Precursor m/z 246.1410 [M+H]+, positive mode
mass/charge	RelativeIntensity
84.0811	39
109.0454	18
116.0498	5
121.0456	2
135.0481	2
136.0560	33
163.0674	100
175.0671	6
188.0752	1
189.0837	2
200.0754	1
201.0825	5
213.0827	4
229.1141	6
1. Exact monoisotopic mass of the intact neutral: 245.1328
2. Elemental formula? C14H16FN3
3. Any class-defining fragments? 109.0454 = fluorobenzyl; 84.0811 = tetrahydropyridinium (piperidine type)
4. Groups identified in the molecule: secondary amine; benzene ring; piperidine; imidazole; aryl fluoride
5. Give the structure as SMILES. Fc1cccc(-c2c[nH]c(C3CCCCN3)n2)c1
6. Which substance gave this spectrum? 2-[4-(3-fluorophenyl)-1H-imidazol-2-yl]piperidine
7. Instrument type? Bruker timsTOF Pro 2
8. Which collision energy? 40 eV
